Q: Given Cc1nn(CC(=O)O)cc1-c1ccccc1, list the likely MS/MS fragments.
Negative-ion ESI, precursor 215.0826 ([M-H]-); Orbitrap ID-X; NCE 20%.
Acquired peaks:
{40.019, 2.0%}; {93.045, 8.0%} C5H5N2-; {101.039, 3.4%}; {118.066, 38.1%}; {128.050, 5.2%} C9H6N-; {130.066, 12.8%}; {148.076, 8.0%}; {156.068, 100.0%} C10H8N2-; {157.076, 7.5%} C10H9N2-; {171.092, 93.7%} C11H11N2-; {215.082, 26.5%} C12H11N2O2-
